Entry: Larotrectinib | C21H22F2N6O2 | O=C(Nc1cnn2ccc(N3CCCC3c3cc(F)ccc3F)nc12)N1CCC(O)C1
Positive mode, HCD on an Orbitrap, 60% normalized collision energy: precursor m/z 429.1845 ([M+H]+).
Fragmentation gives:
70.0649 100 C4H8N+
167.0665 64 C10H9F2+
88.0754 47 C4H10NO+
127.0352 36 C7H5F2+
188.0565 20 C8H6N5O+
314.1211 14 C16H14F2N5+
160.0616 14 C7H6N5+
133.0507 14 C6H5N4+
